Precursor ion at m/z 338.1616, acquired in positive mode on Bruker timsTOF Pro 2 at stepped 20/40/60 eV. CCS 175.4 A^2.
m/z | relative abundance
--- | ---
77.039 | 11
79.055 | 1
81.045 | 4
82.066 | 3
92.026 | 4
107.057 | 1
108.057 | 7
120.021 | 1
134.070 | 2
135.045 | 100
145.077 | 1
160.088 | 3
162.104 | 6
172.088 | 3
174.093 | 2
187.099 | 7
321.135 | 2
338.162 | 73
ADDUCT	[M+H]+
FORMULA	C18H19N5O2
SMILES	COc1ccccc1-c1nc(C2CCN(c3cnccn3)CC2)no1
NAME	2-{4-[5-(2-methoxyphenyl)-1,2,4-oxadiazol-3-yl]piperidin-1-yl}pyrazine
